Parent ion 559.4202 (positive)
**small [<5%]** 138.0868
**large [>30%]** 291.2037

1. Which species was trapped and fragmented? [2M+Na]+
2. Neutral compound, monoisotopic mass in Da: 268.2151
3. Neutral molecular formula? C15H28N2O2
4. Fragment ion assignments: 291.2037 C15H28N2NaO2+
5. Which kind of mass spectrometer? Bruker timsTOF Pro 2
6. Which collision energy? 60 eV
7. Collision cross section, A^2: 253.2
